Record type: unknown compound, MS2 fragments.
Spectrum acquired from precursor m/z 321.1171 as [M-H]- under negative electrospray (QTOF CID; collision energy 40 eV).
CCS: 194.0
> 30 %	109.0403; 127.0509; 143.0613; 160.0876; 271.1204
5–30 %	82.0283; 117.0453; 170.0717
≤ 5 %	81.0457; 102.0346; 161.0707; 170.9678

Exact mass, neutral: 322.1241. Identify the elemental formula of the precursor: C15H15F2N4O2-. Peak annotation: 271.1204 C14H15N4O2-; 160.0876 C9H10N3-; 143.0613 C9H7N2-; 127.0509 C5H7N2O2-; 109.0403 C5H5N2O-. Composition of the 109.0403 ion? C5H5N2O-. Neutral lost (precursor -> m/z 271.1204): CF2. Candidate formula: C15H16F2N4O2. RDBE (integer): 9. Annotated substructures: amide; lactam; benzene ring; imidazole. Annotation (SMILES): C(=O)(NC(C)c1nc2ccccc2n1C(F)F)C1CCC(=O)N1.
